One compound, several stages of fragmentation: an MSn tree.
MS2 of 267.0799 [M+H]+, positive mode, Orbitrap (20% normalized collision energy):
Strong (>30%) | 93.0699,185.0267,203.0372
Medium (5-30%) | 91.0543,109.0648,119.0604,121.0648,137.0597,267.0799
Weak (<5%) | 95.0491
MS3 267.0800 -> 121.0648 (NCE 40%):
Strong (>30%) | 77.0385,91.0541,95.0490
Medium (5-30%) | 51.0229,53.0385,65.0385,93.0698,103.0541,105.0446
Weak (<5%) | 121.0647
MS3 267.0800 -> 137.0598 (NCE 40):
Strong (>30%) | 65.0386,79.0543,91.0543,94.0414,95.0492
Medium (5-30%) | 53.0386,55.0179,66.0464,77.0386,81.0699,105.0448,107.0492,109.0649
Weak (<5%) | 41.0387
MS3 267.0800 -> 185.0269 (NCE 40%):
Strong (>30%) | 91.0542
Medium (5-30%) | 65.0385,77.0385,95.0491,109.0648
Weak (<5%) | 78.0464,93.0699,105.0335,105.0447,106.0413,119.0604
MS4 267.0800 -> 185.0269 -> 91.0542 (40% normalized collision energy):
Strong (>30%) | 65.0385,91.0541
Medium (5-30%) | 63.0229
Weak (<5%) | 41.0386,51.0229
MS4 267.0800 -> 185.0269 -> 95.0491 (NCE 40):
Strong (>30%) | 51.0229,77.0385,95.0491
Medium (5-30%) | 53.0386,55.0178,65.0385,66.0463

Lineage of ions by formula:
C12H15N2O3S+ -(C4H6N2O2S)-> C8H9O+
C12H15N2O3S+ -(C4H6N2)-> C8H9O3S+ -(CH2O3S)-> C7H7+
Molecular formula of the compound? C12H14N2O3S. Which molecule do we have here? 1-[(2-methoxy-5-methylphenyl)sulfonyl]-3-methyl-1H-pyrazole. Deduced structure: c1c(C)ccc(OC)c1S(=O)(=O)n1ccc(C)n1.
